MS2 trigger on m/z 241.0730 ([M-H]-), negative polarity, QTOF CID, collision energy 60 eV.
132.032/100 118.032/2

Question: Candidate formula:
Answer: C12H10N4O2
Question: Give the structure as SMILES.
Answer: Cn1cc(-c2nc(-c3ccc(O)cc3)no2)cn1
